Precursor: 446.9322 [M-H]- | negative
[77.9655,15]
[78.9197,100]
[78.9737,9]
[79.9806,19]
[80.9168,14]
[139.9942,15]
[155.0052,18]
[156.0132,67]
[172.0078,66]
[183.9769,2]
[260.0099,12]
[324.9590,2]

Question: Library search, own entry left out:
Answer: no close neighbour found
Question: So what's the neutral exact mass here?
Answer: 447.9398
Question: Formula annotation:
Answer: C14H13BrN2O6S2
Question: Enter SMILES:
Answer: Cc1cc(Br)cc(C(=O)O)c1NS(=O)(=O)c1ccc(S(N)(=O)=O)cc1
Question: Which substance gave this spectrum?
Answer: 5-bromo-3-methyl-2-(4-sulfamoylbenzenesulfonamido)benzoic acid
Question: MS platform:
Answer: Bruker timsTOF Pro 2
Question: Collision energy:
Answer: 60 eV
Question: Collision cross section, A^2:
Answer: 176.3
